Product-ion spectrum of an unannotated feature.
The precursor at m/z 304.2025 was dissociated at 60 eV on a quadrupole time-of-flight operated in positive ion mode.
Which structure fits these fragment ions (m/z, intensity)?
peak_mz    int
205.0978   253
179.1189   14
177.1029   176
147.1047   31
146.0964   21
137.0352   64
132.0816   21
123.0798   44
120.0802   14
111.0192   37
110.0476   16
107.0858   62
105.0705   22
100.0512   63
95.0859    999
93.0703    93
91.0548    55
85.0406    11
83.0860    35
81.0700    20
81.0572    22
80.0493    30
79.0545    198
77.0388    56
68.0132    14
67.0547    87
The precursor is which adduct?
[M+H]+
Based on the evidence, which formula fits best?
C17H25N3O2
Structure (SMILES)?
O=C(Cc1noc(C2CC3CCC2C3)n1)NC1CCCCC1
